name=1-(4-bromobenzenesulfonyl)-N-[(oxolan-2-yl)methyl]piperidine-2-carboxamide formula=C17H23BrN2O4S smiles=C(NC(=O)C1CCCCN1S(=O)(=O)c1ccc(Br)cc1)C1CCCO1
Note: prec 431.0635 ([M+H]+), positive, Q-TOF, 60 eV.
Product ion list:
84.082 (7%) [C5H10N+]
154.950 (100%) [C6H4Br+]
182.957 (11%)
218.912 (22%) [C6H4BrO2S+]
220.909 (28%)
303.987 (3%) [C10H13BrN2O2S+]
CCS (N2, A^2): 191.5
